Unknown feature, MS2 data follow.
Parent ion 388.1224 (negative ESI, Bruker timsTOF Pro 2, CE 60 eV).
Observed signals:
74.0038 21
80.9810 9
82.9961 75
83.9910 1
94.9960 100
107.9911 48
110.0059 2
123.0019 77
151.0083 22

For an [M-H]- ion, the uncharged species has mass 388.1224 + 1.0073 = 389.1297 Da.
Formula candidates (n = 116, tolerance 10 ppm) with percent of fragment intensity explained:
C16H19F4N5S -0.1 ppm, 100%
C13H23N7O3S2 -1.8 ppm, 100%
C15H24ClN5O3S +2.2 ppm, 100%
C14H24N5O4PS +2.6 ppm, 100%
C21H19N5OS -3.5 ppm, 100%
The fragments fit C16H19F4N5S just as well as C21H19N5OS, but the true formula is C21H19N5OS (-3.5 ppm, RDBE 15).
Interpreting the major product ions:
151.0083 C5H3N4S-, loss of C16H15NO
82.9961 C4H3S-, loss of C17H15N5O
80.9810 C4HS-, loss of C17H17N5O
Cleaved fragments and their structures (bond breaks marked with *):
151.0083 *n1nnc(-c2cccs2)n1
82.9961 *c1cccs1
80.9810 *c1cccs1
Formula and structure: C21H19N5OS; O=C(Cn1nnc(-c2cccs2)n1)NC(Cc1ccccc1)c1ccccc1
